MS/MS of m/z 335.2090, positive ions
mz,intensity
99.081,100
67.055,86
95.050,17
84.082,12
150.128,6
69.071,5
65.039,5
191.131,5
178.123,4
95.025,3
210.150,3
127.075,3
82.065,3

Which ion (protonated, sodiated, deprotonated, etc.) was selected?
[M+H]+
Possible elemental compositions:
C15H31N2O4P (-1.3 ppm), C17H26N4O3 (+3.7 ppm), C16H30O7 (+7.7 ppm); 20 CHNOPSFCl formulas within 10 ppm
Which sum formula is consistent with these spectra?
C17H26N4O3
Calculated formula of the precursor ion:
C17H27N4O3+
Sum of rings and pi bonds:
7
Top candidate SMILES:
CNC(=O)c1ccn(C2CCCN(C(=O)C3(COC)CCC3)C2)n1
MS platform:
Bruker timsTOF Pro 2
Energy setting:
40 eV
Collision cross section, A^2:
177.7
